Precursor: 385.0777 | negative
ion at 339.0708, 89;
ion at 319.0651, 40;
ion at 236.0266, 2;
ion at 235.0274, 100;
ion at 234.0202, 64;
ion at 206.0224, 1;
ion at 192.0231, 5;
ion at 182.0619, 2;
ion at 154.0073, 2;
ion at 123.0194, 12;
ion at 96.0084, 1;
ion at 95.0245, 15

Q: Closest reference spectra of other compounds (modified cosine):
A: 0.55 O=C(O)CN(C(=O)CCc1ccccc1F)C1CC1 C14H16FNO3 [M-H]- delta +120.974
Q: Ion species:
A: [M+HCOO]-
Q: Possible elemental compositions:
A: C8H17Cl2F3N6O (+0.6 ppm), C16H15ClF2N2O2 (+1.4 ppm), C8H20Cl2F2N6S (-6.0 ppm), C10H18Cl2N6O3 (-6.6 ppm), C11H13ClF4N6 (-9.2 ppm); 102 CHNOPSFCl formulas within 10 ppm
Q: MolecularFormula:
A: C16H15ClF2N2O2
Q: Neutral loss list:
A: CH2O2 (formic acid from the adduct) to 339.0708
Q: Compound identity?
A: 2-[2-(4-chlorophenyl)-1,3-oxazol-4-yl]-N-(3,3-difluorocyclopentyl)acetamide
Q: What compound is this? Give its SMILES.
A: O=C(Cc1coc(-c2ccc(Cl)cc2)n1)NC1CCC(F)(F)C1
Q: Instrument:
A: Bruker timsTOF Pro 2
Q: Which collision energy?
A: 40 eV
Q: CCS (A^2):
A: 192.4
